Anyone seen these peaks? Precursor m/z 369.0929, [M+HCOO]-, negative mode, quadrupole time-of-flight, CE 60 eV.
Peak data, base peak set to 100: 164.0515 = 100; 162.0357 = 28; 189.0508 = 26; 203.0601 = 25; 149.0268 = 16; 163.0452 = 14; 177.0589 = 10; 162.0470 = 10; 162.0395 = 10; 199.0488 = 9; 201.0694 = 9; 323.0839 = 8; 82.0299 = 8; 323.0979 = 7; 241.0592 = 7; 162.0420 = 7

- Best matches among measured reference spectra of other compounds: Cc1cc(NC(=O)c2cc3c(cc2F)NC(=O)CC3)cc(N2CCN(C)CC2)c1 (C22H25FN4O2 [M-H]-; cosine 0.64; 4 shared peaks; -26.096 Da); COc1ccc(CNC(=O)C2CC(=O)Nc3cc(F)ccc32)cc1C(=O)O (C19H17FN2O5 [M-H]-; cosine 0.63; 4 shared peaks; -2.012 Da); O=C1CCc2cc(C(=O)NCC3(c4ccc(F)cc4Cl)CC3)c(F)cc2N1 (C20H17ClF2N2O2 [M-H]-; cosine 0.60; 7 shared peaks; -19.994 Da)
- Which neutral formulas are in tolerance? C10H20F3O6P (-0.8 ppm), C15H17FN2O3S (+0.9 ppm), C13H19F2O5P (+2.7 ppm), C8H17F4N4O3P (-8.5 ppm), C11H13FN8OS (+9.2 ppm); 73 CHNOPSFCl formulas within 10 ppm
- Formula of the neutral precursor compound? C15H17FN2O3S
- Losses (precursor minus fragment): CH2O2 (formic acid from the adduct) to 323.0839
- Structure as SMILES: O=C1CCc2cc(C(=O)NCC3(O)CCSC3)c(F)cc2N1
